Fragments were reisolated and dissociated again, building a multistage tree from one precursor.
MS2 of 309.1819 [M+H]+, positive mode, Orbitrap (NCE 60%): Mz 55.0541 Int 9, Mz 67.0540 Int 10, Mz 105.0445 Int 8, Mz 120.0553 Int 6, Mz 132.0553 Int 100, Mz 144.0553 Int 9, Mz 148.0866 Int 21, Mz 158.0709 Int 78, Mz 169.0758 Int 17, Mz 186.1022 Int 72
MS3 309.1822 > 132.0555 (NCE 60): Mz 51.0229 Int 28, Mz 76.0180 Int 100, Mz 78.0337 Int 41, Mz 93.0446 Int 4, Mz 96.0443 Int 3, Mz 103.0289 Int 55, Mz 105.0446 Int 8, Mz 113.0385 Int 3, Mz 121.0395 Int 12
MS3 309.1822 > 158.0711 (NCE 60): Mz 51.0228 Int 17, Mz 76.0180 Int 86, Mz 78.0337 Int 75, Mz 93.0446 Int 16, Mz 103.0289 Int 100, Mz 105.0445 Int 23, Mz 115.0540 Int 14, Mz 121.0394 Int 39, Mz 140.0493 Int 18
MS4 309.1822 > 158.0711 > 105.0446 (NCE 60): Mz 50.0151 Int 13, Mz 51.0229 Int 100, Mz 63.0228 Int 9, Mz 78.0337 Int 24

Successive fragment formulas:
C17H21N6+ -(C10H15N3)-> C7H6N3+
C17H21N6+ -(C8H13N3)-> C9H8N3+ -(C3H3N)-> C6H5N2+
Formula: C17H20N6
Smiles: c1ccc(C#N)c(N2CCCC(N(C)c3ncc(C)cn3)C2)n1
